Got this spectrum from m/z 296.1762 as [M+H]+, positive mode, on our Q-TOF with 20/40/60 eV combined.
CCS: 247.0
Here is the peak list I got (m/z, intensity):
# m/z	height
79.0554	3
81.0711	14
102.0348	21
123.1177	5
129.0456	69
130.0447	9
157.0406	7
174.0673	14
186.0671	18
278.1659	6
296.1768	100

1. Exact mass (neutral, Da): 295.1685
2. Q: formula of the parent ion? C18H22N3O+
3. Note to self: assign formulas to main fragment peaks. 278.1659 C18H20N3+; 186.0671 C10H8N3O+; 174.0673 C9H8N3O+; 157.0406 C9H5N2O+; 129.0456 C8H5N2+; 123.1177 C9H15+; 81.0711 C6H9+; 79.0554 C6H7+
4. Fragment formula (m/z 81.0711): C6H9+
5. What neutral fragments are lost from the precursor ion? H2O (water) to 278.1659
6. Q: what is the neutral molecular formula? C18H21N3O
7. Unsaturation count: 10
8. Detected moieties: amide, benzene ring, piperidine
9. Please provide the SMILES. O=C(c1cnc2ccccc2n1)N1CCCC2CCCCC21
